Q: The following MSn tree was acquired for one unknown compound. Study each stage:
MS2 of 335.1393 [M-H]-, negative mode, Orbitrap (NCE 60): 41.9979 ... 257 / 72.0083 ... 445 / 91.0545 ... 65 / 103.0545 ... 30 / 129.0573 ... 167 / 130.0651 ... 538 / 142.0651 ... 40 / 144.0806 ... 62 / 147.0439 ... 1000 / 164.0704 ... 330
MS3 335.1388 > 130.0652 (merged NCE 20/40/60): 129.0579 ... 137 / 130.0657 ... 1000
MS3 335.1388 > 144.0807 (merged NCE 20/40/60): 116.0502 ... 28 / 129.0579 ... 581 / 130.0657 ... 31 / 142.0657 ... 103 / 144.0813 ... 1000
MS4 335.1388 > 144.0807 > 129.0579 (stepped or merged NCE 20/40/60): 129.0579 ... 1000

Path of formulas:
C20H19N2O3- -(C11H11NO3)-> C9H8N-
Assigned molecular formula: C20H20N2O3. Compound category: Organic acids and derivatives > Carboxylic acids and derivatives > Amino acids, peptides, and analogues. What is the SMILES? Cc1cc2ccccc2n1CC(=O)NC(Cc1ccccc1)C(=O)O. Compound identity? EiM08-12773.
